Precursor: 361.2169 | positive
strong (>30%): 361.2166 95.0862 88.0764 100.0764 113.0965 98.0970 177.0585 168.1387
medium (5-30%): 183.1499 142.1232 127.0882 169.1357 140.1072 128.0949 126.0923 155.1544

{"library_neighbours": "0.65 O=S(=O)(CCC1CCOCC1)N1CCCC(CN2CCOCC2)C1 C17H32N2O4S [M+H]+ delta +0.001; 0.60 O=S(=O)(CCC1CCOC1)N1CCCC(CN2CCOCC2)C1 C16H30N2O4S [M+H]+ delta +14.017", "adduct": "[M+H]+", "neutral_mass": "360.2083", "formula": "C17H32N2O4S", "fragments": "100.0764 C5H10NO+, 95.0862 C7H11+, 88.0764 C4H10NO+", "diagnostic_ions": "100.0764 = methylene-morpholinium", "groups": "tertiary amine; sulfonamide; morpholine; pyrrolidine", "smiles": "CCC1CN(S(=O)(=O)CCC2CCOCC2)CC1N1CCOCC1", "instrument": "Bruker timsTOF Pro 2", "collision_energy": "40 eV", "ccs": "189.9"}
